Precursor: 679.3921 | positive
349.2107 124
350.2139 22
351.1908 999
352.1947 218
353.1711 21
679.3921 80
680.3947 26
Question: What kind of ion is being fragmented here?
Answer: [2M+Na]+
Question: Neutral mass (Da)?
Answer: 328.2012
Question: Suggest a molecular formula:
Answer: C17H24N6O
Question: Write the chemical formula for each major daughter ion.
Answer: 351.1908 C17H24N6NaO+
Question: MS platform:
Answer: Bruker timsTOF Pro 2
Question: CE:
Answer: 20 eV
Question: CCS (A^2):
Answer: 257.9
